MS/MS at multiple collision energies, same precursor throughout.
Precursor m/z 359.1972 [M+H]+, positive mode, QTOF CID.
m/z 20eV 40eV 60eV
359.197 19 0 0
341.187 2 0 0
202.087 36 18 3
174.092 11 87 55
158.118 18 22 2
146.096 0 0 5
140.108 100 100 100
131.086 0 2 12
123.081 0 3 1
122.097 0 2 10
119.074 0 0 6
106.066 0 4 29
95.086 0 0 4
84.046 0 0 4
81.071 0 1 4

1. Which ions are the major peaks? 202.087 C12H12NO2+, 174.092 C11H12NO+, 158.118 C8H16NO2+, 140.108 C8H14NO+, 131.086 C10H11+, 122.097 C8H12N+, 106.066 C7H8N+
2. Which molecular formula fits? C20H26N2O4
3. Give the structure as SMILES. O=C(O)CCC1CCCCN1C(=O)Cc1ccc(N2CCCC2=O)cc1
4. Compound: 3-(1-{2-[4-(2-oxopyrrolidin-1-yl)phenyl]acetyl}piperidin-2-yl)propanoic acid
